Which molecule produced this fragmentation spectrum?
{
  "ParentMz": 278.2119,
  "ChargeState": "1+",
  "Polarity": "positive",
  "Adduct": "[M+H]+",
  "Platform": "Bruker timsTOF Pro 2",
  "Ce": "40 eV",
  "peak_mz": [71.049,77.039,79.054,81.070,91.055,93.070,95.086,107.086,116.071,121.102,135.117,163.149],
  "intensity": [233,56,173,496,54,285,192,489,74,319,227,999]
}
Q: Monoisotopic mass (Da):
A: 277.2042
Q: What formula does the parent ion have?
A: C17H28NO2+
Q: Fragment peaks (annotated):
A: 163.149 C12H19+, 121.102 C9H13+, 107.086 C8H11+, 93.070 C7H9+, 81.070 C6H9+
Q: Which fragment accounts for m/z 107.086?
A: C8H11+
Q: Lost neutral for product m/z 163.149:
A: C5H9NO2
Q: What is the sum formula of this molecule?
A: C17H27NO2
Q: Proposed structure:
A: C12(C(C)NC(=O)C3CCCO3)CC3CC(CC(C3)C1)C2
